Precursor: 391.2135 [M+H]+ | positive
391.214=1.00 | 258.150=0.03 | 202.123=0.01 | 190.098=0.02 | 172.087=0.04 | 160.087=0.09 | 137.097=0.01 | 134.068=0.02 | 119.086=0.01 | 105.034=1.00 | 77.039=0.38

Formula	C23H26N4O2
Precursor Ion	C23H27N4O2+
Smiles	Cc1ccc(C#N)c(NC2CCOC2C2CCN(C(=O)c3ccccc3)CC2)n1
Instrument	Bruker timsTOF Pro 2
Collision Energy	20/40/60 eV combined
Ccs	193.2
